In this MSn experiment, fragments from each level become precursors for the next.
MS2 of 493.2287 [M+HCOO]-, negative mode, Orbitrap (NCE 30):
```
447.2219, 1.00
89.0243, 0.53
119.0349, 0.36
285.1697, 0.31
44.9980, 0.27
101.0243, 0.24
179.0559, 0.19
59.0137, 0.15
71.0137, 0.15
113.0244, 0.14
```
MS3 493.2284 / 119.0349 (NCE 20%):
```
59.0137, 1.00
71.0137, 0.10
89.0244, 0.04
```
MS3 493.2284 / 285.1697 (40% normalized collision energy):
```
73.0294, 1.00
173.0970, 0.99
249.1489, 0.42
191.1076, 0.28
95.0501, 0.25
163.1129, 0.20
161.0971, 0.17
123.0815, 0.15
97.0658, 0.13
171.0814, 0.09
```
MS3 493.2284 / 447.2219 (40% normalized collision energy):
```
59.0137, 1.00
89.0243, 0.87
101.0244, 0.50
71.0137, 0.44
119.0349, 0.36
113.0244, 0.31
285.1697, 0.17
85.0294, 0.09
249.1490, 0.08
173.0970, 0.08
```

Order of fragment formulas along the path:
C22H37O12-, minus C18H30O8 gives C4H7O4-
C22H37O12-, minus C7H12O7 gives C15H25O5-
C22H37O12-, minus CH2O2 gives C21H35O10-
{"formula": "C21H36O10", "class": "Lipids and lipid-like molecules > Prenol lipids > Terpene glycosides", "smiles": "CC(C)(OC1OC(CO)C(O)C(O)C1O)C1CCC(O)(CO)C2CC(=O)C(C)(O)C2C1", "name": "Atractyloside A"}
